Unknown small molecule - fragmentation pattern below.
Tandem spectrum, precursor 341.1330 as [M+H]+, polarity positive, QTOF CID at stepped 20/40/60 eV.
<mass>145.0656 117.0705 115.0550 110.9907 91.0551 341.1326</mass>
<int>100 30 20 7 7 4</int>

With [M+H]+ as the ion type, we get M = 341.1330 - 1.0073 = 340.1257.
Against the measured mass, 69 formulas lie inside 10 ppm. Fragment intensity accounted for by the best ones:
C14H15F3N6O -0.6 ppm, 100%
C15H23ClF2O4 +1.3 ppm, 100%
C12H20N8S2 +1.4 ppm, 100%
C19H20N2O2S +3.5 ppm, 100%
C15H20N2O7 -3.9 ppm, 100%
Fragment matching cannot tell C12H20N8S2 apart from C19H20N2O2S; the correct formula is C19H20N2O2S (+3.5 ppm, RDBE 11).
My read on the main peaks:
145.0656 C10H9O+, loss of C9H12N2OS
117.0705 C9H9+, loss of C10H12N2O2S
115.0550 C9H7+, loss of C10H14N2O2S
110.9907 C5H3OS+, loss of C14H18N2O
91.0551 C7H7+, loss of C12H14N2O2S; benzyl/tropylium
Structural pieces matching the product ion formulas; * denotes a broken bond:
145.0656 *C(=O)c1cccc2c1CCC2
117.0705 *c1cccc2c1CCC2
115.0550 *c1cccc2c1CCC2
110.9907 *C(=O)c1cccs1
Structure: O=C(c1cccs1)N1CCN(C(=O)c2cccc3c2CCC3)CC1 (C19H20N2O2S).
